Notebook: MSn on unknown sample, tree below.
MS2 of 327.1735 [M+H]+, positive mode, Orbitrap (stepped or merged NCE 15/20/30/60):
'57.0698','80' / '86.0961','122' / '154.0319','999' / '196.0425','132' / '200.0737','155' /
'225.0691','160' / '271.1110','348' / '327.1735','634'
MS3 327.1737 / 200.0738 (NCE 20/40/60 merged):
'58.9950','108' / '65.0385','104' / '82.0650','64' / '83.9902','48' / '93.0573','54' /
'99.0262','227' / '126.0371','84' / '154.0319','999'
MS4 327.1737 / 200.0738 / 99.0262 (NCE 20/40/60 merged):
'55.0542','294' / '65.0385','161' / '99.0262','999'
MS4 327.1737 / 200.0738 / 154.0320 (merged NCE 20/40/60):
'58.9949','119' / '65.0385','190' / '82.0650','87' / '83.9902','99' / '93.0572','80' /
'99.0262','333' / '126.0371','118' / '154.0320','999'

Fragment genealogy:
C16H27N2O3S+, minus C7H13NO gives C9H14NO2S+, minus C2H6O gives C7H8NOS+
1. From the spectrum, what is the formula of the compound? C16H26N2O3S
2. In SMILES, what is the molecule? CCOC(=O)c1cc(CC)sc1NC(=O)CCNC(C)(C)C
